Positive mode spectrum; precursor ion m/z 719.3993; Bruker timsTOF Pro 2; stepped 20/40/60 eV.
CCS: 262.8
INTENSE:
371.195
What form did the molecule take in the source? [2M+Na]+. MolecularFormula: C19H28N2O4.
